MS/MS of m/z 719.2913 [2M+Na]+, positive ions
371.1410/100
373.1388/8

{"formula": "C18H24N2O3S", "rdbe": "8", "instrument": "Bruker timsTOF Pro 2", "collision_energy": "40 eV", "ccs": "264.4"}
